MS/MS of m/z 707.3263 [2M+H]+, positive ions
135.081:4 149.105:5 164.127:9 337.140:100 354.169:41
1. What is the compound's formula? C17H19N7O2
2. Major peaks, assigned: 337.140 C17H17N6O2+, 149.105 C9H13N2+
3. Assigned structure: Cn1cc(C2CCCCN2C(=O)c2ccnc3c(C(N)=O)cnn23)cn1
4. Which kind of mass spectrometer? Bruker timsTOF Pro 2
5. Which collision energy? 40 eV
6. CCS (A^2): 259.2
